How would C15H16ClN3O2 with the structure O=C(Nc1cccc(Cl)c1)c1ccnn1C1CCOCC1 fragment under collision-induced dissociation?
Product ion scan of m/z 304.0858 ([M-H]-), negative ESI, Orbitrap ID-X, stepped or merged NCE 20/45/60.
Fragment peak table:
intense [>30%]: 304.0851 [C15H15ClN3O2-], 67.0298 [C3H3N2-]
moderate [5-30%]: 220.0279 [C10H7ClN3O-], 124.0766
faint [<5%]: 41.9982 [CNO-]
